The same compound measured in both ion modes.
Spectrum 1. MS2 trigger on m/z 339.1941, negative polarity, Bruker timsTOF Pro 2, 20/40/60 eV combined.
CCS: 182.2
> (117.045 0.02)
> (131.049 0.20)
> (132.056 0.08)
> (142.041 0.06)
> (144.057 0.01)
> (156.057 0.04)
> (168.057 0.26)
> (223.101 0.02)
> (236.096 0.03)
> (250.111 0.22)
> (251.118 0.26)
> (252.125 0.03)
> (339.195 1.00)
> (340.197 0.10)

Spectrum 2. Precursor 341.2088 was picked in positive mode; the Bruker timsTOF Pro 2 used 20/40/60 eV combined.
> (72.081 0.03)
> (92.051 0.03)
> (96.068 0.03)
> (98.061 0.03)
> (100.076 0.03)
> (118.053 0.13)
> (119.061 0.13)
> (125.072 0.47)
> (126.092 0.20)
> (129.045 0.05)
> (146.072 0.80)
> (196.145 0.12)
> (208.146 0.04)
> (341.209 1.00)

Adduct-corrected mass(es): 340.2014 from 339.1941 as [M-H]-; 340.2015 from 341.2088 as [M+H]+.
- Composition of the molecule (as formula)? C18H24N6O
- Exercise: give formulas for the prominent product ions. from the [M-H]- precursor, 250.111 C14H12N5-; 168.057 C10H6N3-; 156.057 C9H6N3-
- Any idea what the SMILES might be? CCN1CCOC(CNc2nc3ccccc3[nH]2)C1c1ccnn1C
